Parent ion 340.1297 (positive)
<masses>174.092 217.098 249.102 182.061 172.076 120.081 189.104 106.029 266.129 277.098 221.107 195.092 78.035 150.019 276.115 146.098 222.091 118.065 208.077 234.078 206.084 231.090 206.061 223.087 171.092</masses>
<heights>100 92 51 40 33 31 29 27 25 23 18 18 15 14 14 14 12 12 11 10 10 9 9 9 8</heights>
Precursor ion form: [M+H]+. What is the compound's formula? C18H17N3O4. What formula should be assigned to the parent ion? C18H18N3O4+. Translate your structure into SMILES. c1cc(C(=O)O)ncc1C(=O)NC1CC(C)N(c2ccccc2)C1=O. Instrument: Bruker timsTOF Pro 2. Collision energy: 40 eV. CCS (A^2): 190.6.
